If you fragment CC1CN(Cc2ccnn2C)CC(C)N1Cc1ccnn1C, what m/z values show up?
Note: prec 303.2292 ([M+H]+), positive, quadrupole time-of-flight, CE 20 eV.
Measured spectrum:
m/z (Th), Abundance [%], Annotation
95.0612, 100, C5H7N2+
112.1003, 6, C6H12N2+
138.1034, 4, C7H12N3+
189.1143, 25, C10H13N4+
207.1613, 11, C11H19N4+
303.2300, 21, C16H27N6+
